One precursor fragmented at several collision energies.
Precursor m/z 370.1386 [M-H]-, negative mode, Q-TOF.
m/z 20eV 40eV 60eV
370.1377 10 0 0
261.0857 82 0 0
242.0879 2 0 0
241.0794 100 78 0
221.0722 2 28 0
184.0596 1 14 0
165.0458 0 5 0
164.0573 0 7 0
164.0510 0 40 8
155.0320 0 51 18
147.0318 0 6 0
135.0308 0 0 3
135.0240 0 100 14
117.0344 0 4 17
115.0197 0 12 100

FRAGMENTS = 261.0857 C11H12F3N2O2-, 241.0794 C11H11F2N2O2-, 117.0344 C8H5O-
FORMULA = C17H20F3N3O3
SMILES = Cc1noc(C)c1CN(C)C(=O)NCc1cccc(OCC(F)(F)F)c1
NAME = 3-[(3,5-dimethyl-1,2-oxazol-4-yl)methyl]-3-methyl-1-{[3-(2,2,2-trifluoroethoxy)phenyl]methyl}urea
